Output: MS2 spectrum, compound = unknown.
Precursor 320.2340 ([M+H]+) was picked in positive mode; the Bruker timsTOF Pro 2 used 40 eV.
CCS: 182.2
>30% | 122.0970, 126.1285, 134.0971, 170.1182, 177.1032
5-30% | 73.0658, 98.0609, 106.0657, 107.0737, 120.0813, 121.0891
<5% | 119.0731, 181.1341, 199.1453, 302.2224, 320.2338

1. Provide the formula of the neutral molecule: C18H29N3O2
2. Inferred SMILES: CC1(C)CN(C(=O)NCC(C)(C)c2ccncc2)CC(C)(C)O1
